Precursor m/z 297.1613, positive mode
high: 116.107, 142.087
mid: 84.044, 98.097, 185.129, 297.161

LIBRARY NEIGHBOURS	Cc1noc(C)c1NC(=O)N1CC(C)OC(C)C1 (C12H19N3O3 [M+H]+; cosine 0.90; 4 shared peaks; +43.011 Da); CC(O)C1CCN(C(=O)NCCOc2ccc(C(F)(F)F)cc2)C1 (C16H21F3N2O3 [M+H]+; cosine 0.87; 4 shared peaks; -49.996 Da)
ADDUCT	[M+H]+
FORMULA	C15H21FN2O3
FRAGMENTS	185.129 C9H17N2O2+; 142.087 C7H12NO2+; 116.107 C6H14NO+; 98.097 C6H12N+; 84.044 C4H6NO+
SMILES	CC1CN(C(=O)NCCOc2ccc(F)cc2)CC(C)O1
INSTRUMENT	Bruker timsTOF Pro 2
COLLISION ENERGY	20 eV
CCS	173.8
